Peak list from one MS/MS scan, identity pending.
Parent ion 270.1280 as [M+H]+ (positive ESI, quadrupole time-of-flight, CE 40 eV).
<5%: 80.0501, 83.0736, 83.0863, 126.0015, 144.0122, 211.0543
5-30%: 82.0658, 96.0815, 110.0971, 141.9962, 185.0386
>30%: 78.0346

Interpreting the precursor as [M+H]+ gives M = 270.1280 - 1.0073, i.e. 269.1207 Da.
19 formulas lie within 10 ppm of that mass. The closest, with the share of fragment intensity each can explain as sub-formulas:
C20H15N +1.0 ppm, 76%
C10H13F2N7 +2.5 ppm, 88%
C17H16FNO -3.2 ppm, 76%
C12H19N3O2S +3.4 ppm, 100%
For C12H19N3O2S, m/z 141.9962 corresponds to C5H4NO2S+; C10H13F2N7 offers no such fragment.
C12H19N3O2S accounts for the largest share of fragment intensity and is selected (+3.4 ppm, RDBE 5).
So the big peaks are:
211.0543 C9H11N2O2S+, loss of C3H9N
185.0386 C7H9N2O2S+, loss of C5H11N
141.9962 C5H4NO2S+, loss of C7H16N2
110.0971 C7H12N+, loss of C5H8N2O2S
96.0815 C6H10N+, loss of C6H10N2O2S
83.0863 C6H11+, loss of C6H9N3O2S
83.0736 C5H9N+, loss of C7H11N2O2S
82.0658 C5H8N+, loss of C7H12N2O2S
78.0346 C5H4N+, loss of C7H16N2O2S
Note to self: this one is CC(N)C1CCCN(S(=O)(=O)c2cccnc2)C1, C12H19N3O2S.
